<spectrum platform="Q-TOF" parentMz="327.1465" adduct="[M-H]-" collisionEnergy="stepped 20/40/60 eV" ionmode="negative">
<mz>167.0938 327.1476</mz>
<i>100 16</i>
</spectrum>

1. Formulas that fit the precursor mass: C9H22ClFN8O2 (-0.2 ppm), C17H20N4O3 (+0.7 ppm), C14H21FN4O4 (-2.8 ppm), C10H17FN10O2 (+5.4 ppm); 45 CHNOPSFCl formulas within 10 ppm
2. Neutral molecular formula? C17H20N4O3
3. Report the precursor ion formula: C17H19N4O3-
4. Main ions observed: 167.0938 C7H11N4O-
5. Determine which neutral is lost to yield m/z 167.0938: C10H8O2
6. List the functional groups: amide; benzene ring; piperidine
7. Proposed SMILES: O=C(Cc1ccc2c(c1)CCO2)N1CCCC(c2nc(=O)[nH][nH]2)C1
8. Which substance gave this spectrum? 5-{1-[2-(2,3-dihydro-1-benzofuran-5-yl)acetyl]piperidin-3-yl}-2,3-dihydro-1H-1,2,4-triazol-3-one
